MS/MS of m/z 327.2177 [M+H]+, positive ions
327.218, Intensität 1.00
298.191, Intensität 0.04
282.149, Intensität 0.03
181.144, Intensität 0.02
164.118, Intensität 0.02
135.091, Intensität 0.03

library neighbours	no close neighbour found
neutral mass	326.2107
formula	C19H26N4O
smiles	CCc1cccc(CC(=O)NCC2CNCC2c2cncn2C)c1
instrument	Orbitrap ID-X
collision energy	20% (normalized)
